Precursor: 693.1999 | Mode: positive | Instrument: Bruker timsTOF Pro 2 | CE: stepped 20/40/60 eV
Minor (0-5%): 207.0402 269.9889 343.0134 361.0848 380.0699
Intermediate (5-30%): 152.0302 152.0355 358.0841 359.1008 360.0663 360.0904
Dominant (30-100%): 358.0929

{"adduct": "[2M+Na]+", "neutral_mass": "335.1037", "precursor_ion": "C32H36Cl2N6NaO6+", "formula": "C16H18ClN3O3", "groups": "carboxylic acid, urea, benzene ring, indole, aryl chloride", "smiles": "CC(CNC(=O)N1CCn2c(cc3ccc(Cl)cc32)C1)C(=O)O"}
